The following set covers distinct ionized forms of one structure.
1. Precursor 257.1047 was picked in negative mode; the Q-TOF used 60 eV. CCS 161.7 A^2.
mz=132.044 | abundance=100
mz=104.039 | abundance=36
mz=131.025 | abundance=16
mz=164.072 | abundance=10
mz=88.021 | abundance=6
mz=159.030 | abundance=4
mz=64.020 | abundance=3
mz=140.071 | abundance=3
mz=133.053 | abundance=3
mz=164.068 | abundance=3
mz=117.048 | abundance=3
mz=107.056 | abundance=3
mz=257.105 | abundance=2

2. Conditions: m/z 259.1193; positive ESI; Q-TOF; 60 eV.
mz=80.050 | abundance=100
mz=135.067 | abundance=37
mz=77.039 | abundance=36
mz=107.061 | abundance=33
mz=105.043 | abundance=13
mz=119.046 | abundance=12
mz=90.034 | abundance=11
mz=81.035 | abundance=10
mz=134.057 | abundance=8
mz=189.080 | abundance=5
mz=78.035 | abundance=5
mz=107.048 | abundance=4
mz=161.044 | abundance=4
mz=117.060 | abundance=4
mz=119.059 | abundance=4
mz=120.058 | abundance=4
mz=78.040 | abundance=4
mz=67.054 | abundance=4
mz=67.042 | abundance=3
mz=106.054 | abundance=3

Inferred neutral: 258.1120 from 257.1047 as [M-H]-, 258.1120 from 259.1193 as [M+H]+
- Chemical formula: C13H14N4O2
- Key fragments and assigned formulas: from the [M-H]- precursor, 159.030 C7H3N4O-, 140.071 C7H10NO2-, 133.053 C6H5N4-, 64.020 C4H2N-
- Assigned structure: O=C(Nc1ccc2[nH]nnc2c1)C1CC2CCC1O2
